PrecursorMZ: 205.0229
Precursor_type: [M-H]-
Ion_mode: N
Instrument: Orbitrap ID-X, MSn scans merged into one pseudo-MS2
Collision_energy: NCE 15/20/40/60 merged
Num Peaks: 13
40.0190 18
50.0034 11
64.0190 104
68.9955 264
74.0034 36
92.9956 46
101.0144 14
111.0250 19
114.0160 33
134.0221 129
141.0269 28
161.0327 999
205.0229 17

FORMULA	C7H5F3N2O2
RDBE	5
NAME	2-AMINO-4-(TRIFLUOROMETHYL)NICOTINIC ACID
SMILES	Nc1nccc(C(F)(F)F)c1C(=O)O
